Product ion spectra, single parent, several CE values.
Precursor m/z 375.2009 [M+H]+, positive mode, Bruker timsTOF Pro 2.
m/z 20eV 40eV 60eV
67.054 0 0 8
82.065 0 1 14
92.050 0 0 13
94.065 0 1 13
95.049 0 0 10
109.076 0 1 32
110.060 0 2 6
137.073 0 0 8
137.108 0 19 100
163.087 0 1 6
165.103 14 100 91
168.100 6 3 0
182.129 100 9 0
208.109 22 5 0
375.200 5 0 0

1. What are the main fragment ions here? 208.109 C10H14N3O2+, 109.076 C6H9N2+, 95.049 C6H7O+, 94.065 C6H8N+, 92.050 C6H6N+, 82.065 C5H8N+
2. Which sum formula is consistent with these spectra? C17H25F3N4O2
3. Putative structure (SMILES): CCc1n[nH]c(=O)c(CNC(=O)NC2CCC(C(F)(F)F)CC2)c1CC
